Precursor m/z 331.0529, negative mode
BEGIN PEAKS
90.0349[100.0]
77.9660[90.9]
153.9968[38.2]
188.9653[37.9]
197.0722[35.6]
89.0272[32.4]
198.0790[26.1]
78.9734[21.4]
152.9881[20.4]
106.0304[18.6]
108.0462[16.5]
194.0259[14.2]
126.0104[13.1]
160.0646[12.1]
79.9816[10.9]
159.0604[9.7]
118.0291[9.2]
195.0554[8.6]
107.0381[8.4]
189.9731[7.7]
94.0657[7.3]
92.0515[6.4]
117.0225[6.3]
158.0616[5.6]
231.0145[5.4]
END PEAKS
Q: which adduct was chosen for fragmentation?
[M-H]-
Which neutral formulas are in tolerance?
C12H15ClFN4O2P (-1.0 ppm), C13H17ClN2O4S (+1.3 ppm), C12H22Cl2O4S (-4.2 ppm); 99 CHNOPSFCl formulas within 10 ppm
Which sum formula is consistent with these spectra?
C13H17ClN2O4S
Exercise: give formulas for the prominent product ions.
153.9968 C6H4NO2S-, 108.0462 C6H6NO-, 106.0304 C6H4NO-, 78.9734 HNO2S-, 77.9660 NO2S-
Known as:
3-chloro-4-(3-hydroxy-2,2-dimethylpyrrolidine-1-carbonyl)benzene-1-sulfonamide
Inferred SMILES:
CC1(C)C(O)CCN1C(=O)c1ccc(S(N)(=O)=O)cc1Cl
Instrument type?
Bruker timsTOF Pro 2
Which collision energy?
60 eV
CCS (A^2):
179.8
